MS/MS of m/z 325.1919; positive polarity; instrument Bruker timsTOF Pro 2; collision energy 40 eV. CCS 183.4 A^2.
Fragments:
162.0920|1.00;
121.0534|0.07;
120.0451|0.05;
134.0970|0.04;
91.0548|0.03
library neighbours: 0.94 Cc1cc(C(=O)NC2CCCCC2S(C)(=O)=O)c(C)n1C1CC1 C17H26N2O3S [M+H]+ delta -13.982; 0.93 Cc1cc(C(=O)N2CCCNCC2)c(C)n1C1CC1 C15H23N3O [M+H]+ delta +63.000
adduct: [M+H]+
formula: C20H24N2O2
groups: amide, methoxy, benzene ring
name: 1-cyclopropyl-N-[1-(3-methoxyphenyl)cyclopropyl]-2,5-dimethyl-1H-pyrrole-3-carboxamide
smiles: COc1cccc(C2(NC(=O)c3cc(C)n(C4CC4)c3C)CC2)c1
